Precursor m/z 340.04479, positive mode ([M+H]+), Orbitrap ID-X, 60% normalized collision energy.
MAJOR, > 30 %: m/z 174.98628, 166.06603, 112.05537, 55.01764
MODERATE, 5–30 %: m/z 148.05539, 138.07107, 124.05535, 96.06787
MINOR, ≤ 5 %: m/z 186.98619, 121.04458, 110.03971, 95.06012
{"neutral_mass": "339.0383", "fragments": "174.98628 C5H8BrN2+; 166.06603 C9H9FNO+; 148.05539 C9H7FN+; 138.07107 C8H9FN+; 124.05535 C7H7FN+; 112.05537 C6H7FN+; 96.06787 C5H8N2+; 55.01764 C3H3O+", "formula": "C14H15BrFN3O", "smiles": "Cc1nn(CCC(=O)Nc2ccc(F)cc2)c(C)c1Br"}
